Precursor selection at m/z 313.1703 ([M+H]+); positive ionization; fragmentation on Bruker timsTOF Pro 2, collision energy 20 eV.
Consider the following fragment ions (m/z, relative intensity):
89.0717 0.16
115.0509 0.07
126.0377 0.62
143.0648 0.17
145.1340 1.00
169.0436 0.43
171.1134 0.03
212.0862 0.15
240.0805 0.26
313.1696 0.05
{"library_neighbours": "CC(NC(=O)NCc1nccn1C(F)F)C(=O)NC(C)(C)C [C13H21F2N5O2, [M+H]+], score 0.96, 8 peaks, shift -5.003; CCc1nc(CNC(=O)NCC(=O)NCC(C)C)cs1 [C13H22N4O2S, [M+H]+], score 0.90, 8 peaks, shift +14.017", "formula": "C14H24N4O2S", "fragments": "240.0805 C10H14N3O2S+; 212.0862 C9H14N3OS+; 169.0436 C7H9N2OS+; 145.1340 C7H17N2O+; 143.0648 C6H11N2S+; 126.0377 C6H8NS+; 115.0509 C4H7N2O2+; 89.0717 C3H9N2O+", "smiles": "Cc1nc(C(C)NC(=O)NC(C)C(=O)NC(C)(C)C)cs1"}
